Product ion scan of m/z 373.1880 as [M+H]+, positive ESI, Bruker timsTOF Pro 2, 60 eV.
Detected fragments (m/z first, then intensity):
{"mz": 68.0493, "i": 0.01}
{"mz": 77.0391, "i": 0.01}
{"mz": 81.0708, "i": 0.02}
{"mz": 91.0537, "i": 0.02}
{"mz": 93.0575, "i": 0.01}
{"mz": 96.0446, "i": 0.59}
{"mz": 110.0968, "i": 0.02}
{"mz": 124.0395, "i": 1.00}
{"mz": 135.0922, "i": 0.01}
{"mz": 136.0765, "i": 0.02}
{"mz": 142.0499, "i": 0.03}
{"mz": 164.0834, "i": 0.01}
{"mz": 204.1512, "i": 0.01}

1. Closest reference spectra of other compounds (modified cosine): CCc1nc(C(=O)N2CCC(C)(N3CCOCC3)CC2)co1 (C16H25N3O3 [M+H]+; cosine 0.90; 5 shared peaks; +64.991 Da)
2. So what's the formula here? C19H24N4O4
3. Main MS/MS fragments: 124.0395 C6H6NO2+, 96.0446 C5H6NO+
4. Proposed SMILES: c1(C(=O)N2CCCC3CN(C(=O)c4coc(CC)n4)CC32)coc(CC)n1
